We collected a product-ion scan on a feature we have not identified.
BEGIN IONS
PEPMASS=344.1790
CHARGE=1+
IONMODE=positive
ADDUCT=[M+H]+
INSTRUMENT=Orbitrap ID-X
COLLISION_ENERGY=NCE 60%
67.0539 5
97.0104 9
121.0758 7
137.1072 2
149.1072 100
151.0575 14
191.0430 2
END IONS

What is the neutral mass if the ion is [M+H]+? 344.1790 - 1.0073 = 343.1717 Da.
Mass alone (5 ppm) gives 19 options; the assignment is C19H25N3OS, error -0.3 ppm, RDBE 9.
So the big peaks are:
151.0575 C9H11S+, loss of C10H15N3O
149.1072 C9H13N2+, loss of C10H13NOS
121.0758 C7H9N2+, loss of C12H17NOS
97.0104 C5H5S+, loss of C14H21N3O
67.0539 C5H7+, loss of C14H19N3OS
Possible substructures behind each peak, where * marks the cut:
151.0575 *C1(c2cccs2)CCCC1
149.1072 *Cc1nn(C)c2c1CCCC2
121.0758 *c1nn(*)c2c1CCCC2
67.0539 *C1(*)CCCC1
Best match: Cn1nc(CNC(=O)C2(c3cccs3)CCCC2)c2c1CCCC2 [C19H25N3OS]
